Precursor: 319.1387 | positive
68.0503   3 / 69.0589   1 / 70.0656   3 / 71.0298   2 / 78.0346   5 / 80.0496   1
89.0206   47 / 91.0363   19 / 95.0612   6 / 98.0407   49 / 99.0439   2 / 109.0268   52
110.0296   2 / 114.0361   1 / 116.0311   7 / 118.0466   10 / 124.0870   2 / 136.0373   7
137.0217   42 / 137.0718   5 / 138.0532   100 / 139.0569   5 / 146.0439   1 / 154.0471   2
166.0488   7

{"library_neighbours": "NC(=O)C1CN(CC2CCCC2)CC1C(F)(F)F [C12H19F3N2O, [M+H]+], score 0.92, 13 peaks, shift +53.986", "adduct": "[M+H]+", "candidate_formulas": "C10H18F4N4O3 (-0.3 ppm), C13H17F3N4O2 (+3.3 ppm), C11H23FO9 (-3.7 ppm), C11H22N6OS2 (+5.6 ppm), C9H24FN4O3PS (+7.4 ppm); 45 CHNOPSFCl formulas within 10 ppm", "formula": "C13H17F3N4O2", "smiles": "Cc1nc(C2(NC(=O)C3CNCC3C(F)(F)F)CCC2)no1", "instrument": "Bruker timsTOF Pro 2", "collision_energy": "60 eV", "ccs": "171.6"}
